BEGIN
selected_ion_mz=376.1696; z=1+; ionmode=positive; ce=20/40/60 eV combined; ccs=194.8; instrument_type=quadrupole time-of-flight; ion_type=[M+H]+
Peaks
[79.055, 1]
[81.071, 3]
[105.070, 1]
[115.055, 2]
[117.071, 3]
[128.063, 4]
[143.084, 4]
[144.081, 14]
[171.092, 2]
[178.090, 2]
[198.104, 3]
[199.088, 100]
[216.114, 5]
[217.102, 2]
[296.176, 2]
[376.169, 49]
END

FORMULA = C19H25N3O3S
SMILES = Cc1ccc(-c2cc(C(=O)NC3CCC(S(C)(=O)=O)CC3)[nH]n2)cc1C
